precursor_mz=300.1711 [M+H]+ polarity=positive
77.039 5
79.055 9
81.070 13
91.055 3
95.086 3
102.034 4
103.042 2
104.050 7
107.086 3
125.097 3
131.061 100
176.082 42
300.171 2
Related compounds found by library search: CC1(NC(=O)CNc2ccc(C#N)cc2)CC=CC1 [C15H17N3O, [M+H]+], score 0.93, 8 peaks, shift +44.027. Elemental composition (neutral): C17H21N3O2. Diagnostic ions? 77.039 = phenyl. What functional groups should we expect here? amide, aniline nitrogen, nitrile, benzene ring. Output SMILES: C=CCC1(NC(=O)CNc2ccc(C#N)cc2)CCOCC1. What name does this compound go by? 2-[(4-cyanophenyl)amino]-N-[4-(prop-2-en-1-yl)oxan-4-yl]acetamide. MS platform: Bruker timsTOF Pro 2. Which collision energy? stepped 20/40/60 eV. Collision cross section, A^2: 173.7.
